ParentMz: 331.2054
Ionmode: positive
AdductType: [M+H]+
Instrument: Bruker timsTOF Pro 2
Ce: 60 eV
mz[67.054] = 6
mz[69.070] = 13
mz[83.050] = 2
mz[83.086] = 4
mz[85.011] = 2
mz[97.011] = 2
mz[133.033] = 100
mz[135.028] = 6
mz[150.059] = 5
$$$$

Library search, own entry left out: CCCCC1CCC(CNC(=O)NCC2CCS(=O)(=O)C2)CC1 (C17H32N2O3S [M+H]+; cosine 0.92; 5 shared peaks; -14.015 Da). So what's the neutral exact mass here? 330.1977. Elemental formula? C16H30N2O3S. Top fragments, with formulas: 150.059 C5H12NO2S+, 133.033 C5H9O2S+, 83.086 C6H11+, 69.070 C5H9+, 67.054 C5H7+. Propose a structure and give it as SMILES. CC(CCC1CCCCC1)NC(=O)NCC1CCS(=O)(=O)C1. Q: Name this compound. 1-(4-cyclohexylbutan-2-yl)-3-[(1,1-dioxo-1lambda6-thiolan-3-yl)methyl]urea.
